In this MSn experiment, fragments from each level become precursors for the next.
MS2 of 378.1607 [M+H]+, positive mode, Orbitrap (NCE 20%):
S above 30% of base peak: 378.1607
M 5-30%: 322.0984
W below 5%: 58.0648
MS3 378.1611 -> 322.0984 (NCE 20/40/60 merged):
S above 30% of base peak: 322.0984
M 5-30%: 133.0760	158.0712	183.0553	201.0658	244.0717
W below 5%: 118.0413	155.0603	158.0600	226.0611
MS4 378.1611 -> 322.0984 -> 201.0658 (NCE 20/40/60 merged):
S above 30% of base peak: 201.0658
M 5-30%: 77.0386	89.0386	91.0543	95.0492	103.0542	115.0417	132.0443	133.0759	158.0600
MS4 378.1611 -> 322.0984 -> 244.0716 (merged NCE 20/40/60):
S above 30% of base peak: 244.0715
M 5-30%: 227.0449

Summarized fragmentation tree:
C22H21FN3O2+ -(C4H8)-> C18H13FN3O2+
Which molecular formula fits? C22H20FN3O2. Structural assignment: CC(C)Cn1c(-c2ccc(F)cc2)nc2c(c(=O)c3ccccc3n2C)c1=O.
